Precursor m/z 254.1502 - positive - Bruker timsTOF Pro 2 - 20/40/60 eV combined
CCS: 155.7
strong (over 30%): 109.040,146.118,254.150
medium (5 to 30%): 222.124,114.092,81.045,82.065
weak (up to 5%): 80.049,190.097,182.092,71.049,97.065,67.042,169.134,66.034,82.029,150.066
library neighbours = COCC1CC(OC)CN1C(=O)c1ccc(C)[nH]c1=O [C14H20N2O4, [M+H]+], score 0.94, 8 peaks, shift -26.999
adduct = [M+H]+
neutral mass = 253.1426
formula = C12H19N3O3
groups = amide, methoxy, pyrrolidine, imidazole
smiles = COCC1CC(OC)CN1C(=O)c1c[nH]c(C)n1
name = 4-[(2S,4R)-4-methoxy-2-(methoxymethyl)pyrrolidine-1-carbonyl]-2-methyl-1H-imidazole
